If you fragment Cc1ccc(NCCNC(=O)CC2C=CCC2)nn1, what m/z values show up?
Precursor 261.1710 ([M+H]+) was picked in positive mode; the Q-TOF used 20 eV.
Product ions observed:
msms = [
    (86.0602, 59),
    (110.0716, 162),
    (136.0875, 530),
    (152.1076, 439),
    (153.1140, 869),
    (177.1138, 33),
    (243.1614, 292),
    (261.1717, 1000)
]
CCS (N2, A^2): 164.4
